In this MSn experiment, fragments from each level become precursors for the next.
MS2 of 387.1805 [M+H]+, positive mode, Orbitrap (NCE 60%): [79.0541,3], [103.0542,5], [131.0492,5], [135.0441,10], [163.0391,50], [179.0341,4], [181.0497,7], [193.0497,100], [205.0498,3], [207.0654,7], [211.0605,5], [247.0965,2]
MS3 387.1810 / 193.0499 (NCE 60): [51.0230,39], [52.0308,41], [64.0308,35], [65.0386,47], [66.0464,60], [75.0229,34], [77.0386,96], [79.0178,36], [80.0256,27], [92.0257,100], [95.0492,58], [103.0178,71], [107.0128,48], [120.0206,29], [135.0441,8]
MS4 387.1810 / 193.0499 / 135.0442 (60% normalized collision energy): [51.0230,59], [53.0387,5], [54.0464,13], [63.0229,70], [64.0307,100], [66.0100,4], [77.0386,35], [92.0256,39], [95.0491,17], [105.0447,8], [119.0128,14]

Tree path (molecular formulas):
C22H27O6+, minus C12H18O2 gives C10H9O4+, minus C2H2O2 gives C8H7O2+
{"formula": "C22H26O6", "smiles": "COc1cc(OC)c2c(c1CC(O)C(C)(C)O)OC(c1ccccc1)CC2=O"}
